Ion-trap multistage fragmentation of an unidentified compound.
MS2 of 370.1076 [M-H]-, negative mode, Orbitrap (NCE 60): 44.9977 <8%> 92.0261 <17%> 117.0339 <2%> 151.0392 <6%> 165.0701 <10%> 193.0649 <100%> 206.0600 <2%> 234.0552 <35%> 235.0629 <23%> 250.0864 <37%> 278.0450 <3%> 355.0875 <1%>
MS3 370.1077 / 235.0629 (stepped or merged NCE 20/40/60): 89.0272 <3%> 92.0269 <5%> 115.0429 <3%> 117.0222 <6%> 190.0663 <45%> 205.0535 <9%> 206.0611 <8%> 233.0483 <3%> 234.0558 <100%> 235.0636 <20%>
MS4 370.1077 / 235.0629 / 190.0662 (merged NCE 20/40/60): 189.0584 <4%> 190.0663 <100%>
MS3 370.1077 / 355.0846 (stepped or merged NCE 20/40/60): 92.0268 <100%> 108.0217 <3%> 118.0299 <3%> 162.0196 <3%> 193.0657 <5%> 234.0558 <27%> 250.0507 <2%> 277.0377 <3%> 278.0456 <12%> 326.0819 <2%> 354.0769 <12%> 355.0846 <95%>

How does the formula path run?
C23H16NO4-, minus C8H7O2 gives C15H9NO2-, minus CHO2 gives C14H8N-
C23H16NO4-, minus CH3 gives C22H13NO4-
- Determine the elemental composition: C23H17NO4
- Which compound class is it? Phenylpropanoids and polyketides / Isoflavonoids
- Proposed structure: COc1cccc(C(=O)Nc2oc3ccccc3c(=O)c2-c2ccccc2)c1
